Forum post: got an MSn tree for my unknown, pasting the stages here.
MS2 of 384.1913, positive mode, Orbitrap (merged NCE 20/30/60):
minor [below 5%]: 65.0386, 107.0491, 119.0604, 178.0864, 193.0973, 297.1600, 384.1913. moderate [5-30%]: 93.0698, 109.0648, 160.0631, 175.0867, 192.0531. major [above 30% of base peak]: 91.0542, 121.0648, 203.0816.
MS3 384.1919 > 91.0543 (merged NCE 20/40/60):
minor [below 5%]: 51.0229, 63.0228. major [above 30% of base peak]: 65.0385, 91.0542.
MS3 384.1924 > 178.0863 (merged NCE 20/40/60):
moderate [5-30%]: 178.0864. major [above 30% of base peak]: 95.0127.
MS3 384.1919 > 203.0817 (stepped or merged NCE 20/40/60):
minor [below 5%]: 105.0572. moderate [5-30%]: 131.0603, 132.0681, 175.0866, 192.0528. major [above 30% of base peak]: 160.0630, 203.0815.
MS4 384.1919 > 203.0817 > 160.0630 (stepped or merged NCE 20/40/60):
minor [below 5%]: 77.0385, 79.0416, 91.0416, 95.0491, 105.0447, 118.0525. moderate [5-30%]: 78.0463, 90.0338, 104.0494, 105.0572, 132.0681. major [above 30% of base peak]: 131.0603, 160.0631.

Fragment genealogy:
C21H26N3O4+ -(C14H19N3O4)-> C7H7+
C21H26N3O4+ -(C11H14N2O2)-> C10H12NO2+
C21H26N3O4+ -(C10H15NO2)-> C11H11N2O2+ -(C2H3O)-> C9H8N2O+
Precursor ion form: [M+H]+. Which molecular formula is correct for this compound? C21H25N3O4. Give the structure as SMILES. COc1ccccc1CN(CCO)C(=O)c1ccc2c(c1)NC(=O)C(C)N2C.
